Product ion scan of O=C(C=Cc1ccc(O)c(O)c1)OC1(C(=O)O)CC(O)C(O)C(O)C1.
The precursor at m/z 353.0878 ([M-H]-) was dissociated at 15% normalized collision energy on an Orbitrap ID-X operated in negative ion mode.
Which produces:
353.0871	77
285.0399	138
191.0557	999
